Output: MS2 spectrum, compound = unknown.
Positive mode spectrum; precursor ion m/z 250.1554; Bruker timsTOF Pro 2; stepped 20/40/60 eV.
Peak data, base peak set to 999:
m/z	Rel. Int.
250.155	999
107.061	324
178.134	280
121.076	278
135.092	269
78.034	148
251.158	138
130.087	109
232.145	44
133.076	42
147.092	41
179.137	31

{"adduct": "[M+H]+", "neutral_mass": "249.1477", "precursor_ion": "C13H20N3O2+", "fragments": "178.134 C10H16N3+, 135.092 C8H11N2+, 121.076 C7H9N2+, 107.061 C6H7N2+, 78.034 C5H4N+", "formula": "C13H19N3O2", "rdbe": "6", "groups": "amide, alcohol, aniline nitrogen, pyridine", "smiles": "CC(O)C(=O)N1CCCN(c2ccccn2)CC1"}
